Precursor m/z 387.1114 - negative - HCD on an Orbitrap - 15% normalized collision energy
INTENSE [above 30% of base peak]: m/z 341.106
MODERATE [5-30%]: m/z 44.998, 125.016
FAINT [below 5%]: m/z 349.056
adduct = [M+HCOO]-
formula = C19H19ClN2O2
smiles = CCN1C(=O)CCc2cc(NC(=O)Cc3ccccc3Cl)ccc21
